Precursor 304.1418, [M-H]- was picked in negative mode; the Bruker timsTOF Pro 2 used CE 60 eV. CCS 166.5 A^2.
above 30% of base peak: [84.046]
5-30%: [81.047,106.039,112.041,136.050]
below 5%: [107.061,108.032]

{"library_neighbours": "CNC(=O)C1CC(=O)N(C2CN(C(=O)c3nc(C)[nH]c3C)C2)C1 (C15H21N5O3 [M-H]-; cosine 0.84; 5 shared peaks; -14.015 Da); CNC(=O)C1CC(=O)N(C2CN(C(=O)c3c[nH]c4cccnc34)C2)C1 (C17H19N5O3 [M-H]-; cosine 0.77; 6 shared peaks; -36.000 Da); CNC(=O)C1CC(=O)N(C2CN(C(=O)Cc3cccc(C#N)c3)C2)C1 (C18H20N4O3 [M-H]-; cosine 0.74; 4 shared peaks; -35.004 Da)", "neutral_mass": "305.1488", "candidate_formulas": "C14H19N5O3 (+0.9 ppm), C10H23F3N3O2P (+3.5 ppm), C9H19F4N5O2 (+5.2 ppm), C14H24FNO3S (+9.8 ppm); 18 CHNOPSFCl formulas within 10 ppm", "formula": "C14H19N5O3", "smiles": "CNC(=O)C1CC(=O)N(C2CN(C(=O)c3cn[nH]c3C)C2)C1"}
